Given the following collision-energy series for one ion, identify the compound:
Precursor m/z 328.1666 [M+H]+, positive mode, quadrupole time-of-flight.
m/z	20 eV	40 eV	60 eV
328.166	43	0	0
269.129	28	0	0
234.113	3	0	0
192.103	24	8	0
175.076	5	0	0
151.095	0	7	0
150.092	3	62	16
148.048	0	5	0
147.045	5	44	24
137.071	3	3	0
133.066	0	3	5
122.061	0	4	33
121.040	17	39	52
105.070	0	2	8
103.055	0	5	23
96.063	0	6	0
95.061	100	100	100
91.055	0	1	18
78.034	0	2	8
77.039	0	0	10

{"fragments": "269.129 C16H17N2O2+, 192.103 C11H14NO2+, 150.092 C9H12NO+, 147.045 C9H7O2+, 121.040 C6H5N2O+, 103.055 C8H7+, 95.061 C5H7N2+, 91.055 C7H7+", "formula": "C18H21N3O3", "smiles": "CCOc1ccccc1C(CC(=O)Nc1ccncc1)NC(C)=O"}
